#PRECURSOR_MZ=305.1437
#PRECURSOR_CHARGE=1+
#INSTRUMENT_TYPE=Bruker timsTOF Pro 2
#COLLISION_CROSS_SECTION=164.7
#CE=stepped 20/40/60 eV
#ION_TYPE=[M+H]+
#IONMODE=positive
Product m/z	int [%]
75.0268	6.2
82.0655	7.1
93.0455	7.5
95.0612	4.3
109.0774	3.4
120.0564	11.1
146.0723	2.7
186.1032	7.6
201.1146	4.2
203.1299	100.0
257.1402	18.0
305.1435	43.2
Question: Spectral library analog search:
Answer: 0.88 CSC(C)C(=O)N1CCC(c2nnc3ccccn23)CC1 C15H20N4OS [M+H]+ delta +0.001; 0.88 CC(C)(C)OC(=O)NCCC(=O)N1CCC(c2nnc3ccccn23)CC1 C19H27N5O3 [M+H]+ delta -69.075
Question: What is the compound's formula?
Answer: C15H20N4OS
Question: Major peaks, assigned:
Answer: 257.1402 C14H17N4O+, 203.1299 C11H15N4+, 120.0564 C6H6N3+
Question: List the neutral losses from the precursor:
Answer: CH4S (methanethiol) to 257.1402
Question: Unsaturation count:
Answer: 8
Question: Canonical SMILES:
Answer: O=C(CCSC)N1CCC(c2nnc3ccccn23)CC1
